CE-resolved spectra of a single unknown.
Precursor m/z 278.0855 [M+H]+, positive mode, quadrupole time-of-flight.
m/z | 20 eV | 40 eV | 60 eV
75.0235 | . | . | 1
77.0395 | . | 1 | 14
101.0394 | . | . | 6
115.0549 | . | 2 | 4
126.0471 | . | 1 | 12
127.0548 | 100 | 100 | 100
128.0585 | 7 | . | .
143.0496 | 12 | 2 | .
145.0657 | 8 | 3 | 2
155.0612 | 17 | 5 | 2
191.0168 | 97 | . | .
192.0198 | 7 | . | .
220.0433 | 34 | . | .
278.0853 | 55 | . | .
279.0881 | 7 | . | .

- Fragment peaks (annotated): 220.0433 C11H10NO2S+; 191.0168 C10H7O2S+; 127.0548 C10H7+; 126.0471 C10H6+; 77.0395 C6H5+
- Formula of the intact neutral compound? C14H15NO3S
- Proposed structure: O=S(=O)(c1cccc2ccccc12)N1CC(CO)C1
